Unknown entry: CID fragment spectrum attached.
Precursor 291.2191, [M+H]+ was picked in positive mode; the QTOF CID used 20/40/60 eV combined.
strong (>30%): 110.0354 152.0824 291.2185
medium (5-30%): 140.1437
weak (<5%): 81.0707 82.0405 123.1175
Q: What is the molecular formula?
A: C16H26N4O
Q: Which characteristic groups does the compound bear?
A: urea; pyrazole
Q: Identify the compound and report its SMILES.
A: CCCn1cc(NC(=O)N2CC3(CCC3)C2C(C)C)cn1
